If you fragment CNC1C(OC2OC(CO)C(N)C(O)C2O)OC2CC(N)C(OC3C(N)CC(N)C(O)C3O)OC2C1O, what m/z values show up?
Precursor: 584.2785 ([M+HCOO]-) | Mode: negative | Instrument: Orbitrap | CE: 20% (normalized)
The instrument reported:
44.998 ... 0.11
160.061 ... 0.04
178.071 ... 0.08
197.092 ... 0.03
215.102 ... 0.08
394.180 ... 0.04
538.271 ... 1.00
584.276 ... 0.09
